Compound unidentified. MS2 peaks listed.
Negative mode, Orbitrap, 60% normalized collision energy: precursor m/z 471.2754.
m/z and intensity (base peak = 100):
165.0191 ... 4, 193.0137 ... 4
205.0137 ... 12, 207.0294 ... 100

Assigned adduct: [M-H]-. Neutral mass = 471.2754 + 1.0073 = 472.2827 Da.
How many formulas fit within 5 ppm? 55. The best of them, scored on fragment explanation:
C28H40O6 +0.4 ppm, 100%
C26H42F2O3S +0.9 ppm, 100%
C21H43ClF2N4OS +2.7 ppm, 100%
C27H35F3N4 +2.7 ppm, 97%
C20H43F2N4O2PS +3.0 ppm, 100%
Coverage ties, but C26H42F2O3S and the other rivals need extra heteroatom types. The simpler C28H40O6 is right (+0.4 ppm; RDBE 9).
Breaking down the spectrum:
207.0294 C10H7O5-, loss of C18H32O
205.0137 C10H5O5-, loss of C18H34O
193.0137 C9H5O5-, loss of C19H34O
165.0191 C8H5O4-, loss of C20H34O2
Fragment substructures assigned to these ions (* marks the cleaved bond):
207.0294 *CC(*)c1c(O)c(C=O)c(O)c(C=O)c1O
205.0137 *CC(*)c1c(O)c(C=O)c(O)c(C=O)c1O
193.0137 *C(*)c1c(O)c(C=O)c(O)c(C=O)c1O
Assigned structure CC(C)CC(c1c(O)c(C=O)c(O)c(C=O)c1O)C1(C)CCC2C1C1C(CCC2(C)O)C1(C)C; molecular formula C28H40O6.
Likely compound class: Lipids and lipid-like molecules > Prenol lipids > Sesquiterpenoids
